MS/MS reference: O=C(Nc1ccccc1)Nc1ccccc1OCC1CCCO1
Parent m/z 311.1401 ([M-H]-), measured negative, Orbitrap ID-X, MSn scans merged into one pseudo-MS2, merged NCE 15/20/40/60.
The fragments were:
{"peakList": [[65.040, 3, "C5H5-"], [92.050, 100, "C6H6N-"], [93.035, 4, "C6H5O-"], [107.038, 95, "C6H5NO-"], [108.045, 85, "C6H6NO-"], [118.030, 4, "C7H4NO-"], [120.045, 4, "C7H6NO-"], [134.061, 3, "C8H8NO-"], [146.061, 9, "C9H8NO-"], [174.092, 23, "C11H12NO-"], [192.103, 57, "C11H14NO2-"], [311.140, 6, "C18H19N2O3-"]]}
